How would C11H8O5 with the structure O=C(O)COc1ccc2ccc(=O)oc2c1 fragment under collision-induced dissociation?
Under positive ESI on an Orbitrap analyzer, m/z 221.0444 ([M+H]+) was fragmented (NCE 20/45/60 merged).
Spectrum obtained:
Faint (0-5%): [89.0387 / 65.0387 / 95.0494]
Moderate (5-30%): [107.0493 / 119.0491 [C8H7O+] / 91.0542 / 162.0312 [C9H6O3+] / 78.0465 / 106.0417]
Intense (30-100%): [221.0444 [C11H9O5+] / 163.0391 [C9H7O3+] / 134.0364 [C8H6O2+]]
